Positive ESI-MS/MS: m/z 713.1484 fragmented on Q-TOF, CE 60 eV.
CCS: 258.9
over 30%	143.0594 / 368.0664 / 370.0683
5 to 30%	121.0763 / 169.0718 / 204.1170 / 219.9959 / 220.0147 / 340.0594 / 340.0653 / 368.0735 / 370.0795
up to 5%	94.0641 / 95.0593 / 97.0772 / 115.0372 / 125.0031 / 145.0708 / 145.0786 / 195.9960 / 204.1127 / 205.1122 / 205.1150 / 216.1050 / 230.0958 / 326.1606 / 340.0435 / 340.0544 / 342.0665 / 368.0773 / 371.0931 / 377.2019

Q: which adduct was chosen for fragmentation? [2M+Na]+
Formula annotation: C16H13ClFN5O
Formula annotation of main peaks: 121.0763 C7H9N2+
Structural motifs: amide, benzene ring, pyridine, aryl fluoride, aryl chloride
Propose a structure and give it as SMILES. CN(Cc1ccccn1)C(=O)c1cn(-c2cccc(Cl)c2F)nn1
